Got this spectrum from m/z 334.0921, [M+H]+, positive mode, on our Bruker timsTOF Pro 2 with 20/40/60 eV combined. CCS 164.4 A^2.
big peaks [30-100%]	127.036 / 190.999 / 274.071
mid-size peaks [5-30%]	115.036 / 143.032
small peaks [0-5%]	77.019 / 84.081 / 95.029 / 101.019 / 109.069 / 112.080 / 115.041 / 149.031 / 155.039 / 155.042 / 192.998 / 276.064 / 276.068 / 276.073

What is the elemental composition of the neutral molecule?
C14H17F2NO4S
Canonical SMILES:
Cc1cc(S(=O)(=O)N2CCCCC2CC(=O)O)c(F)cc1F
